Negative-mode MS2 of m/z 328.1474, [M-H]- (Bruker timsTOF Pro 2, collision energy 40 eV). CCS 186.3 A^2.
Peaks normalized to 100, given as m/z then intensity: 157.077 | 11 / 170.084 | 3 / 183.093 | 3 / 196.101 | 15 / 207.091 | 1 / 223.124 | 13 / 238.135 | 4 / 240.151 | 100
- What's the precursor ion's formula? C18H22N3OS-
- Chemical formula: C18H23N3OS
- Functional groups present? amide, thioether, benzene ring, piperidine, imidazole
- Output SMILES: CSCC(=O)N1CCCCC1c1nc(-c2ccc(C)cc2)c[nH]1
- Proper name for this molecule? 1-{2-[4-(4-methylphenyl)-1H-imidazol-2-yl]piperidin-1-yl}-2-(methylsulfanyl)ethan-1-one
